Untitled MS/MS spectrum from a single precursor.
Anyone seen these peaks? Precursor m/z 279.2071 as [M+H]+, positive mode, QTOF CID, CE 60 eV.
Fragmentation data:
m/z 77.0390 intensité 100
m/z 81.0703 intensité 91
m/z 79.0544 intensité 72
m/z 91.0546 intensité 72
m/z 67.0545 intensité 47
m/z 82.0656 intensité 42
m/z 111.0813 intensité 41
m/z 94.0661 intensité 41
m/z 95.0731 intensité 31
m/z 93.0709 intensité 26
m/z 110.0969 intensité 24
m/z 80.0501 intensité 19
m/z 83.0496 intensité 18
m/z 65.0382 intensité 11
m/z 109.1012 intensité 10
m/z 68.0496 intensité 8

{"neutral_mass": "278.1994", "precursor_ion": "C16H27N2O2+", "fragments": "81.0703 C6H9+, 79.0544 C6H7+, 77.0390 C6H5+", "formula": "C16H26N2O2", "rdbe": "5", "groups": "urea", "smiles": "C1CC(NC(=O)NC2CC23CCOCC3)CCC12CC2"}
